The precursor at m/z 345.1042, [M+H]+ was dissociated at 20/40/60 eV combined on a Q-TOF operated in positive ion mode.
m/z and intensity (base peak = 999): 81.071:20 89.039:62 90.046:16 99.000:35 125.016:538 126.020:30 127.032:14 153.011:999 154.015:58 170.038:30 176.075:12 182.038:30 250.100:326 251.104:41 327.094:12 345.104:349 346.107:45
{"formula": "C15H21ClN2O3S", "fragments": "250.100 C14H17ClNO+, 182.038 C9H9ClNO+, 89.039 C7H5+", "groups": "amide, sulfonamide, benzene ring, aryl chloride", "name": "3-chloro-N-[(2-methanesulfonamidocyclopentyl)methyl]-5-methylbenzamide", "smiles": "Cc1cc(Cl)cc(C(=O)NCC2CCCC2NS(C)(=O)=O)c1"}
